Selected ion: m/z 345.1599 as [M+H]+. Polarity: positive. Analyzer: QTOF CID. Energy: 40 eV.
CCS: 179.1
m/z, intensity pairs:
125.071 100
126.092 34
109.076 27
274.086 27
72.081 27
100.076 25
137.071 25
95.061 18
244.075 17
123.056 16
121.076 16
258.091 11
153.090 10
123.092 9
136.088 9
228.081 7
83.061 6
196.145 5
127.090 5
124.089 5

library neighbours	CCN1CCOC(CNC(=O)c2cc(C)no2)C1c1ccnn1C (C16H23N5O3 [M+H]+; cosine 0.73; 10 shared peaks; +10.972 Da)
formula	C14H24N4O4S
precursor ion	C14H25N4O4S+
diagnostic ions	100.076 = methylene-morpholinium
smiles	CCN1CCOC(CNS(=O)(=O)C2COC2)C1c1ccnn1C
name	N-{[(2S,3S)-4-ethyl-3-(1-methyl-1H-pyrazol-5-yl)morpholin-2-yl]methyl}oxetane-3-sulfonamide
